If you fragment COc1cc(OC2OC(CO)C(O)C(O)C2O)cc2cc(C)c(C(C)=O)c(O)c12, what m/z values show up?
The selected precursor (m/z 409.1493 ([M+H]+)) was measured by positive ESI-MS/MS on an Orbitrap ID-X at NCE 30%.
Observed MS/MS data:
strong (>30%): 247.0965 [C14H15O4+] 229.0860 [C14H13O3+]
medium (5-30%): 205.0860 [C12H13O3+]
